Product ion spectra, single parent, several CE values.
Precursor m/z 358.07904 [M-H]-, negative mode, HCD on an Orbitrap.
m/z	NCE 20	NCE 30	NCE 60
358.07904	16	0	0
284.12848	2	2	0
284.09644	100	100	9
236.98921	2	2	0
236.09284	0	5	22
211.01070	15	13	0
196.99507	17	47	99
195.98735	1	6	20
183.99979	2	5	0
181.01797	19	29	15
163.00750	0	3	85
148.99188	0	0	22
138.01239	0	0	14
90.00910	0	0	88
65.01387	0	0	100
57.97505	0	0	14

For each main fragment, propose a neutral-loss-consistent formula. 284.09644 C14H14N5S-, 196.99507 C6H5N4S2-, 163.00750 C6H3N4S-, 148.99188 C5HN4S-, 138.01239 C5H4N3S-, 57.97505 CNS-. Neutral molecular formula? C16H17N5OS2. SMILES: CSc1nc(N)nc(SCC(=O)Nc2c(C)cccc2C)c1C#N. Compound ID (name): 2-{[2-amino-5-cyano-6-(methylsulfanyl)-4-pyrimidinyl]sulfanyl}-N-(2,6-dimethylphenyl)acetamide.
